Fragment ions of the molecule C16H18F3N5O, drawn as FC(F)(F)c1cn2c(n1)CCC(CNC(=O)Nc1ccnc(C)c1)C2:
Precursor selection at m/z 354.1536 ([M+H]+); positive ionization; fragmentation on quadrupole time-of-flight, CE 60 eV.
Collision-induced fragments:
- high, > 30 %: 135.056 [C7H7N2O+] 109.076 [C6H9N2+]
- mid, 5–30 %: 246.085 [C10H11F3N3O+] 226.080 [C10H10F2N3O+] 108.068 92.050 [C6H6N+]
- low, ≤ 5 %: 183.074 168.050
